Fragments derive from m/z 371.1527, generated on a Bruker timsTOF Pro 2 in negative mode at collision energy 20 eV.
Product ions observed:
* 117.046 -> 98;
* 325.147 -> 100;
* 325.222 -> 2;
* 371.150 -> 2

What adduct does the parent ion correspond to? [M+HCOO]-. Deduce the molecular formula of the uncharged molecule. C18H19FN4O. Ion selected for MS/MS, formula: C19H20FN4O3-. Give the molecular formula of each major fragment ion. 325.147 C18H18FN4O-, 117.046 C7H5N2-. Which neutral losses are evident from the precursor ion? CH2O2 (formic acid from the adduct) to 325.147. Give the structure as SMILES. O=C(NCCCn1cnc2ccccc21)NCc1ccc(F)cc1.
